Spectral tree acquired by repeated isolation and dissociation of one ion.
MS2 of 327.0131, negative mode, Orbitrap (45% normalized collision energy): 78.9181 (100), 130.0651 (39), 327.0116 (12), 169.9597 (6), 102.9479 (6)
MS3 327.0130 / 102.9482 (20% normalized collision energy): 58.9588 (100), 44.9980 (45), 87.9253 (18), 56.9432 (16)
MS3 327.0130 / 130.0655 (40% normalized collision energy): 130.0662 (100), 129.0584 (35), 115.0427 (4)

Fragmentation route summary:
C16H12BrN2O-, minus C7H4BrNO gives C9H8N-
1. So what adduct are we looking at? [M-H]-
2. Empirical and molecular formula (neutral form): C16H13BrN2O
3. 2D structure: Cc1ccc(C2C=NN(c3ccc(Br)cc3)C2=O)cc1
